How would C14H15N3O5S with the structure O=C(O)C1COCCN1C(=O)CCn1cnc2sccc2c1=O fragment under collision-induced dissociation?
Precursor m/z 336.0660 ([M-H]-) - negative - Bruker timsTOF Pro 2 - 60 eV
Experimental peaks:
M, 5–30 %: [74.0033 107.9910]
S, > 30 %: [150.9972]
Ion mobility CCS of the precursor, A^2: 176.3
